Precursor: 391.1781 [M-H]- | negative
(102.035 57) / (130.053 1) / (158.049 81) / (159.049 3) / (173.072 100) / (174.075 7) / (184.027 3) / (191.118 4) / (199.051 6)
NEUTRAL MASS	392.1848
CANDIDATE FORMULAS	C15H29F4N2O3P (+0.5 ppm), C17H33ClF3O2P (-1.3 ppm), C22H24N4O3 (+1.4 ppm), C18H28F3N2O2P (+3.4 ppm), C16H32ClF3N2OS (-5.7 ppm); 92 CHNOPSFCl formulas within 10 ppm
FORMULA	C22H24N4O3
FRAGMENTS	199.051 C11H7N2O2-, 191.118 C11H15N2O-, 184.027 C10H4N2O2-, 173.072 C10H9N2O-, 158.049 C9H6N2O-, 102.035 C7H4N-
RDBE	13
SMILES	CCN(CC)C(=O)c1ccc(NC(=O)Cc2nn(C)c(=O)c3ccccc23)cc1
NAME	N,N-diethyl-4-[2-(3-methyl-4-oxo-3,4-dihydrophthalazin-1-yl)acetamido]benzamide
INSTRUMENT	Bruker timsTOF Pro 2
COLLISION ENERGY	40 eV
CCS	206.6
